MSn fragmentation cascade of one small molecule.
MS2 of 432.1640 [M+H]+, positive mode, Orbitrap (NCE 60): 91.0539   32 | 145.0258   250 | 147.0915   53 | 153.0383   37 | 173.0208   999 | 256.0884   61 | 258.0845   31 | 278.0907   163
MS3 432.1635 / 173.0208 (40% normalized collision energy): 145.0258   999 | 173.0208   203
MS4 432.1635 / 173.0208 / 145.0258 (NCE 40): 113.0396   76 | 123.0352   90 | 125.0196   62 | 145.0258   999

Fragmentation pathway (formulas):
C21H21F3N5O2+, minus C13H17N5O gives C8H4F3O+, minus CO gives C7H4F3+
1. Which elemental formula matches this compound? C21H20F3N5O2
2. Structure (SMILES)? CC(C)c1cc(=O)nc(-n2nc(C3CC3)cc2NC(=O)c2ccccc2C(F)(F)F)[nH]1
